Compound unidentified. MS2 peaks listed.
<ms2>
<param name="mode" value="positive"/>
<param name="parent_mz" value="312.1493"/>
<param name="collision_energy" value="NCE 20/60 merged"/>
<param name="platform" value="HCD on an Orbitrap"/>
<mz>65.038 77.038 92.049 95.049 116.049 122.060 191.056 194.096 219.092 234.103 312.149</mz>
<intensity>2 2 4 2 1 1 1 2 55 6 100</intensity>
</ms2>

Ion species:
[M+H]+
Propose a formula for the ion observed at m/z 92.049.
C6H6N+
Peaks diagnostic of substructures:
77.038 = phenyl
Give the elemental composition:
C21H17N3
How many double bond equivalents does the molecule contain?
15
Q: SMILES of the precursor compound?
Cc1ccc2nc(-c3ccccc3)nc(-c3ccc(N)cc3)c2c1
